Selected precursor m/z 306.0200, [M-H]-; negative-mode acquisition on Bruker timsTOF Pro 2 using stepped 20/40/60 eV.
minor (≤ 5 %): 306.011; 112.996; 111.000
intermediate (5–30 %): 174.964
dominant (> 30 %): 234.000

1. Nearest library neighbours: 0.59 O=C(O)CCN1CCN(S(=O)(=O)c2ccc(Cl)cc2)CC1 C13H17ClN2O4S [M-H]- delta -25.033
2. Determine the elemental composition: C11H14ClNO5S
3. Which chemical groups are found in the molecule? carboxylic acid, methoxy, sulfonamide, benzene ring, aryl chloride
4. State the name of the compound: 3-(N-methyl-5-chloro-2-methoxybenzenesulfonamido)propanoic acid
5. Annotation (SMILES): COc1ccc(Cl)cc1S(=O)(=O)N(C)CCC(=O)O
